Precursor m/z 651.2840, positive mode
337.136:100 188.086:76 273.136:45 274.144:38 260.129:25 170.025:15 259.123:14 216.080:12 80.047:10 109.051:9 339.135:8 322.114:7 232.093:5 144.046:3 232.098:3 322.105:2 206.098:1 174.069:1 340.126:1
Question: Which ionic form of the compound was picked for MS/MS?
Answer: [2M+Na]+
Question: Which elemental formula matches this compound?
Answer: C15H23FN2O2S
Question: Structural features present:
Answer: urea; benzene ring; aryl fluoride
Question: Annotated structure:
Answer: Cc1cc(C(C)NC(=O)NC(C)CS(C)=O)cc(C)c1F
Question: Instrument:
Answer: Bruker timsTOF Pro 2
Question: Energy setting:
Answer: 60 eV
Question: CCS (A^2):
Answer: 253.4
